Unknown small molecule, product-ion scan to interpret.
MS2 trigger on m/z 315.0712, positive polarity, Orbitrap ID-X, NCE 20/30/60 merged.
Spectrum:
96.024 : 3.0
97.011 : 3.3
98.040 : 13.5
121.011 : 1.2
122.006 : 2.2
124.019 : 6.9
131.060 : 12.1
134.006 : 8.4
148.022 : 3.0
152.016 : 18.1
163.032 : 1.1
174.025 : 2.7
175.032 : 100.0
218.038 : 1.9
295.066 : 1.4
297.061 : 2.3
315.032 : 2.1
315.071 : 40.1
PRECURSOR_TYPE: [M+H]+. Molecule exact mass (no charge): 314.0638. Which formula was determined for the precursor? C15H12FN4OS+. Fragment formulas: 175.032 C9H7N2S+, 124.019 C6H3FNO+, 98.040 C5H5FN+. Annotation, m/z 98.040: C5H5FN+. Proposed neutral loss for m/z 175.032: C6H5FN2O. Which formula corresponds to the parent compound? C15H11FN4OS. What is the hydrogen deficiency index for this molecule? 12. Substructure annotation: amide, pyridine, thiophene, aryl fluoride. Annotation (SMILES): O=C(NCc1nccnc1-c1cccs1)c1ccncc1F.
